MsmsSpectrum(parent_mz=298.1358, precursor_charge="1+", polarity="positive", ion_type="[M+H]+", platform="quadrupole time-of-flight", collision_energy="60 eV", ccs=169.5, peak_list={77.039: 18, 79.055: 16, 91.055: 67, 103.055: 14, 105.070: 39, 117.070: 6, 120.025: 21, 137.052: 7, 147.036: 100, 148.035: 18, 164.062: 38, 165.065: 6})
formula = C17H16FN3O
smiles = c1cc(F)cc2c(NC(CCO)c3ccccc3)ncnc12
name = (3R)-3-[(6-fluoroquinazolin-4-yl)amino]-3-phenylpropan-1-ol
